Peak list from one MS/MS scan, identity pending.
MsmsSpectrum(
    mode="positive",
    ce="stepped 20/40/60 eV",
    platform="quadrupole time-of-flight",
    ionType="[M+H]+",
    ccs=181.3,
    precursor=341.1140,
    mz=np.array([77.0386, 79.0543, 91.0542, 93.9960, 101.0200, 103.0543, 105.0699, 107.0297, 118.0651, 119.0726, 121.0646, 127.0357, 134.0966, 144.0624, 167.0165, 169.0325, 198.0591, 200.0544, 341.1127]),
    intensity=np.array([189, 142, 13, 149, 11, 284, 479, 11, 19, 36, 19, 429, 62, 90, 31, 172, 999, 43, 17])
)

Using [M+H]+, the arithmetic 341.1140 - 1.0073 gives 340.1067 Da for M.
Elemental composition C16H18F2N2O2S (+3.0 ppm, RDBE 8), picked from 85 formulas within 10 ppm.
Fragment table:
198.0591 C9H12NO2S+, loss of C7H7F2N
169.0325 C8H9O2S+, loss of C8H10F2N2
144.0624 C7H8F2N+, loss of C9H11NO2S
127.0357 C7H5F2+, loss of C9H14N2O2S
105.0699 C8H9+, loss of C8H10F2N2O2S
103.0543 C8H7+, loss of C8H12F2N2O2S
93.9960 CH4NO2S+, loss of C15H15F2N
79.0543 C6H7+, loss of C10H12F2N2O2S
77.0386 C6H5+, loss of C10H14F2N2O2S; phenyl
Possible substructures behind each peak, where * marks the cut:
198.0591 *C(C)c1cccc(S(=O)(=O)NC)c1
169.0325 *C(C)c1cccc(S(*)(=O)=O)c1
144.0624 *NCc1ccc(F)c(F)c1
127.0357 *Cc1ccc(F)c(F)c1
The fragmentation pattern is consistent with c1c(CNC(C)c2cccc(S(=O)(=O)NC)c2)ccc(F)c1F, formula C16H18F2N2O2S.
